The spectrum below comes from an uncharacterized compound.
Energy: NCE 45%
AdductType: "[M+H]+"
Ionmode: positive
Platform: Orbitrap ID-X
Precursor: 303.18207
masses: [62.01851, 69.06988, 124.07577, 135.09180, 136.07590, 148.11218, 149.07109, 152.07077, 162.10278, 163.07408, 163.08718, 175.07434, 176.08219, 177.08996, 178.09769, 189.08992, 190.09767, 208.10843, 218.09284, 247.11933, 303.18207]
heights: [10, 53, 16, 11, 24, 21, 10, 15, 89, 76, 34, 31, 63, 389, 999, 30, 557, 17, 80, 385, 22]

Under [M+H]+, neutral M equals 303.18207 - 1.0073 = 302.1748 Da.
Against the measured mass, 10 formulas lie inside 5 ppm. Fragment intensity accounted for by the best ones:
C8H24ClFN8O +0.8 ppm, 18%
C16H22N4O2 +1.7 ppm, 100%
C16H30OS2 +3.3 ppm, 15%
C13H26ClF3N2 +3.7 ppm, 13%
Of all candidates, C16H22N4O2 explains the product ions best (+1.7 ppm, RDBE 8).
Key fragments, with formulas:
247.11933 C12H15N4O2+, loss of C4H8
218.09284 C11H12N3O2+, loss of C5H11N
190.09767 C10H12N3O+, loss of C6H11NO
178.09769 C9H12N3O+, loss of C7H11NO
176.08219 C9H10N3O+, loss of C7H13NO
163.07408 C8H9N3O+, loss of C8H14NO
162.10278 C9H12N3+, loss of C7H11NO2
Pretty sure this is Cc1cc(C)c2c(OCC(=O)N3CCC3(C)C)nn(C)c2n1 - formula checks out as C16H22N4O2.
